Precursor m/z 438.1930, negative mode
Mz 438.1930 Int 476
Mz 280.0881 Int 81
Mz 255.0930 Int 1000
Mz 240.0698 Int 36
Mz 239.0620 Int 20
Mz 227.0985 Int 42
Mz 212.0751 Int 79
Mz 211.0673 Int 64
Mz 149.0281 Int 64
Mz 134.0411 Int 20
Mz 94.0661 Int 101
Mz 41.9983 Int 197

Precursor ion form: [M-H]-
What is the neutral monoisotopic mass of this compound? 439.2020
Which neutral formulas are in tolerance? C18H35ClN3O5P (0.0 ppm), C17H30F5NO6 (+2.2 ppm), C21H33F4NS2 (+2.8 ppm), C23H26FN5O3 (-3.9 ppm); 61 CHNOPSFCl formulas within 5 ppm
Formula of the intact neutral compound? C23H26FN5O3
Annotated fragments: 227.0985 C14H12FN2-; 212.0751 C13H9FN2-; 211.0673 C13H8FN2-; 94.0661 C6H8N-; 41.9983 CNO-
Please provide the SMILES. Cc1[nH]c(C=C2C(=O)Nc3ccc(F)cc32)c(C)c1C(=O)NC1CCN(C(=O)N(C)C)C1
Name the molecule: Vorolanib
MS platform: Orbitrap ID-X, MSn scans merged into one pseudo-MS2
Which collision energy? stepped or merged NCE 20/40/45/60
